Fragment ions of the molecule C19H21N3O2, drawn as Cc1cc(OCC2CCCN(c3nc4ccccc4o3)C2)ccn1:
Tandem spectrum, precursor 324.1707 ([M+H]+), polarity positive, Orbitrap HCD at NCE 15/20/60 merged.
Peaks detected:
81.0697 (41) "C6H9+"; 120.0443 (33) "C7H6NO+"; 135.0552 (23) "C7H7N2O+"; 147.0551 (71) "C8H7N2O+"; 161.0708 (603) "C9H9N2O+";
173.0710 (23) "C10H9N2O+"; 187.0865 (51) "C11H11N2O+"; 215.1179 (1000) "C13H15N2O+"; 324.1701 (56) "C19H22N3O2+"
